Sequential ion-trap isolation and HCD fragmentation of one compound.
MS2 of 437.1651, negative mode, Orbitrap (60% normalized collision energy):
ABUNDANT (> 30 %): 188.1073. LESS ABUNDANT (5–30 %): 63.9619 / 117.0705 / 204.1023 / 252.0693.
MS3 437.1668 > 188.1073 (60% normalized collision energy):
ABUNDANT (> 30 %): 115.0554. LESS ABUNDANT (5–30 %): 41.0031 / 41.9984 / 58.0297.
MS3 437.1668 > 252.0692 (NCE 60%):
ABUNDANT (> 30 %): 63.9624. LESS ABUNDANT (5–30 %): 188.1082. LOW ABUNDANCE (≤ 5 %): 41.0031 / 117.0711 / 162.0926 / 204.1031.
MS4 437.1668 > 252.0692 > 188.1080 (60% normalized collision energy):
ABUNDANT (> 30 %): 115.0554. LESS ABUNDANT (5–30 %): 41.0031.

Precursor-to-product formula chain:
C23H25N4O3S- -(C11H11N3O2S)-> C12H14NO-
C23H25N4O3S- -(C11H11N3)-> C12H14NO3S- -(O2S)-> C12H14NO-
adduct	[M-H]-
formula	C23H26N4O3S
smiles	CC(=O)N1CCc2ccc(S(=O)(=O)Nc3cc(-c4cc(C)cc(C)c4)[nH]n3)cc2CC1
